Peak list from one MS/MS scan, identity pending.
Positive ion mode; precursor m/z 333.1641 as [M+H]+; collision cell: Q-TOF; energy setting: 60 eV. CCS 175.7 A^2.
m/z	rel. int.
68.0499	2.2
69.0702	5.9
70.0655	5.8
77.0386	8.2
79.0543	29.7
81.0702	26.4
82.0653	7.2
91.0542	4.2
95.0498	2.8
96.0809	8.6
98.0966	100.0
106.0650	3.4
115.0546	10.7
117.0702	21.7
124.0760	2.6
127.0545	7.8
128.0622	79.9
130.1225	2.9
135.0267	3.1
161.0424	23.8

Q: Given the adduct [M+H]+, what is the neutral mass? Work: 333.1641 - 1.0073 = 332.1568 Da.
The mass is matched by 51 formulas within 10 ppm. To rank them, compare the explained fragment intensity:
C18H24N2O2S +2.9 ppm, 98%
C11H21FN8OS +7.6 ppm, 96%
C16H18F2N6 +2.2 ppm, 90%
Result: C18H24N2O2S explains the most MS/MS signal at +2.9 ppm, RDBE 8.
Key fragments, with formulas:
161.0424 C10H9S+, loss of C8H16N2O2
98.0966 C6H12N+, loss of C12H13NO2S
96.0809 C6H10N+, loss of C12H15NO2S
82.0653 C5H8N+, loss of C13H17NO2S
81.0702 C6H9+, loss of C12H16N2O2S
79.0543 C6H7+, loss of C12H18N2O2S
77.0386 C6H5+, loss of C12H20N2O2S; phenyl
70.0655 C4H8N+, loss of C14H17NO2S
69.0702 C5H9+, loss of C13H16N2O2S
Fragment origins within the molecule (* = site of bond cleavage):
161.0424 *CCc1csc2ccccc12
98.0966 *CC1CCN(*)CC1
96.0809 *CC1CCN(*)CC1
82.0653 *C1CCN(*)CC1
Pretty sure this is N-[2-(1-benzothiophen-3-yl)ethyl]-4-(methoxymethyl)piperidine-1-carboxamide, C18H24N2O2S, SMILES COCC1CCN(C(=O)NCCc2csc3ccccc23)CC1.
